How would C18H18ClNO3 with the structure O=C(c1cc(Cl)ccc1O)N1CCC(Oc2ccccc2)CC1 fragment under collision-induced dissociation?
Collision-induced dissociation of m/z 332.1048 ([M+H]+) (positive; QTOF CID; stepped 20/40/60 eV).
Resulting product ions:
72.9851;5
84.0818;46 C5H10N+
99.0003;23 C5H4Cl+
126.9953;18 C6H4ClO+
154.9904;100 C7H4ClO2+
178.1236;42 C11H16NO+
238.0636;27 C12H13ClNO2+
332.1053;39 C18H19ClNO3+
